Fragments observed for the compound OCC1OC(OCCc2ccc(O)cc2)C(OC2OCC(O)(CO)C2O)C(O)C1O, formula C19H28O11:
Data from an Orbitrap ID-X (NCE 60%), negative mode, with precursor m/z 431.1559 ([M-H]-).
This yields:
44.9978   195 (CHO2-)
59.0135   999 (C2H3O2-)
71.0135   413 (C3H3O2-)
73.0291   180 (C3H5O2-)
85.0291   155 (C4H5O2-)
89.0240   202 (C3H5O3-)
99.0084   335 (C4H3O3-)
119.0499   214 (C8H7O-)
